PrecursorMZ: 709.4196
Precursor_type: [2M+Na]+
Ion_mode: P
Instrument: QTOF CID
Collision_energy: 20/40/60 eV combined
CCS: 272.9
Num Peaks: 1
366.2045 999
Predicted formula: C21H29NO3. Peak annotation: 366.2045 C21H29NNaO3+.
